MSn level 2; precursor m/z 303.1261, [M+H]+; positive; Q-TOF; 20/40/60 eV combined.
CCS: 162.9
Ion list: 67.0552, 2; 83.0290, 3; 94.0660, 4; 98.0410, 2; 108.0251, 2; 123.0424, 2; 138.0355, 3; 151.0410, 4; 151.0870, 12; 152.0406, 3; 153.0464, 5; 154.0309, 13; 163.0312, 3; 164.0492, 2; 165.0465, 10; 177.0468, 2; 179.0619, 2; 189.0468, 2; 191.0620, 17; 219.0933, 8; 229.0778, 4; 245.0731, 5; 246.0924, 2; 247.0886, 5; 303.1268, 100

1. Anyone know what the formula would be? C15H15FN4O2
2. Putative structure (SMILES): Cc1noc(C2CCCN(c3nc4c(F)cccc4o3)C2)n1
